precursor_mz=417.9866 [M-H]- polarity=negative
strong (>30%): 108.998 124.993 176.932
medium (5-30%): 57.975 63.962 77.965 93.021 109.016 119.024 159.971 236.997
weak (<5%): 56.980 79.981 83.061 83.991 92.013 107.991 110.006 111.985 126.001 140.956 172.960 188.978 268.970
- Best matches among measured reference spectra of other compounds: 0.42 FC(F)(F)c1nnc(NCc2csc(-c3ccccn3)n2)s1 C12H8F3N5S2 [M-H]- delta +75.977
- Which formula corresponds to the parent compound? C15H15Cl2N3O3S2
- Give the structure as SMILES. S(=O)(=O)(NC(=O)NCCC)c1cnccc1Sc1ccc(Cl)c(Cl)c1
- MS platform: Orbitrap ID-X
- Collision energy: NCE 60
